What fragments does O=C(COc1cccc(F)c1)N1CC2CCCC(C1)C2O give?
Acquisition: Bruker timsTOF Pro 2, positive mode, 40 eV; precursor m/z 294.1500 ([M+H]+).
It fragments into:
mz	Int. (%)
140.107	100
125.040	29
68.050	24
166.123	23
294.150	21
154.123	18
94.065	18
82.065	17
142.123	16
80.049	15
122.097	14
168.103	13
Ion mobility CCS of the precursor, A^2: 169.2
